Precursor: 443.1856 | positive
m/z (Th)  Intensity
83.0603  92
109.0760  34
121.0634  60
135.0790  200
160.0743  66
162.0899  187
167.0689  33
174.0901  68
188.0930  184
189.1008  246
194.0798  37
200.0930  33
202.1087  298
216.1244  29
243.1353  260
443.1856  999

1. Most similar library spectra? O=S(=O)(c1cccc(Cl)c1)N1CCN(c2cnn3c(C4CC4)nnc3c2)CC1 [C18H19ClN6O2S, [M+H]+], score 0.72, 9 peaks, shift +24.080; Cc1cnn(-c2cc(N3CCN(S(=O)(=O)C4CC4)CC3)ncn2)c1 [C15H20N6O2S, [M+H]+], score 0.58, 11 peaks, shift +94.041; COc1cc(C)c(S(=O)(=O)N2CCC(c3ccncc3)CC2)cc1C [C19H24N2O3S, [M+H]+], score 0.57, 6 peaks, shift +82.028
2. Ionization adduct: [M+H]+
3. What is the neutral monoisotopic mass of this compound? 442.1787
4. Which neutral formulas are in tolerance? C13H30N8O5S2 (+0.6 ppm), C21H26N6O3S (-0.9 ppm), C16H29F2N4O6P (-2.2 ppm), C21H29ClF2N4S (+3.1 ppm), C23H35ClO2S2 (+3.7 ppm); 100 CHNOPSFCl formulas within 5 ppm
5. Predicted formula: C21H26N6O3S
6. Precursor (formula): C21H27N6O3S+
7. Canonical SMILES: COc1cc(S(=O)(=O)N2CCN(c3cc(-n4ccnc4C)ncn3)CC2)c(C)cc1C
8. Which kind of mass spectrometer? Orbitrap ID-X
9. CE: NCE 20/60 merged
